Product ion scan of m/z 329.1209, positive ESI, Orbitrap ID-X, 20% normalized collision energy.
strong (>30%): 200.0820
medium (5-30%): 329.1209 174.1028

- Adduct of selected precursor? [M+H]+
- Deduce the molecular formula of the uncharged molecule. C17H14F2N4O
- Can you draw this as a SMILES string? Cc1cc(NC(=O)Nc2ccc(F)c(F)c2)n(-c2ccccc2)n1
